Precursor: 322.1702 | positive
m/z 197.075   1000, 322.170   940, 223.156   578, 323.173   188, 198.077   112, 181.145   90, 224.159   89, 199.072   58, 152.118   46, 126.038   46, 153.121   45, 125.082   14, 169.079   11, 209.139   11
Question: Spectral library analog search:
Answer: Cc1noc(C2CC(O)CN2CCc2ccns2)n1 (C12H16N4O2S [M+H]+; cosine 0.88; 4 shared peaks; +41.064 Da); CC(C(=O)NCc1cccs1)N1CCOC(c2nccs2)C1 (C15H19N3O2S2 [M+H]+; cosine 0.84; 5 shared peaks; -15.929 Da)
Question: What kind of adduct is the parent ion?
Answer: [M+H]+
Question: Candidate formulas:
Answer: C16H29Cl2NO (+0.9 ppm), C15H23N5OS (+1.8 ppm), C12H21F6N3 (-3.2 ppm), C12H21F2N5O3 (+5.2 ppm), C14H27NO5S (+6.0 ppm); 25 CHNOPSFCl formulas within 10 ppm
Question: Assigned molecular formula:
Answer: C15H23N5OS
Question: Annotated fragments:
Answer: 223.156 C11H19N4O+, 197.075 C9H13N2OS+, 181.145 C9H17N4+, 152.118 C8H14N3+, 126.038 C6H8NS+
Question: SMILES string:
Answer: Cc1csc(C2CN(Cc3ncnn3CC(C)C)CCO2)n1
Question: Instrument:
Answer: Bruker timsTOF Pro 2
Question: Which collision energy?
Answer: 20 eV
Question: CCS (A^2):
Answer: 171.7
